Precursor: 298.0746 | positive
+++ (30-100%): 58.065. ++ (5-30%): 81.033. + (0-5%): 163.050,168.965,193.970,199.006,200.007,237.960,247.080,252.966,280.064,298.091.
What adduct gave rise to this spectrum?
[M+H]+
Which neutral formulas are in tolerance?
C10H17Cl2F4N (-0.3 ppm), C13H15NO5S (+0.8 ppm), C5H15Cl2F2N7O (-3.4 ppm); 21 CHNOPSFCl formulas within 5 ppm
Predicted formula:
C13H15NO5S
Instrument:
Orbitrap ID-X
CE:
NCE 20
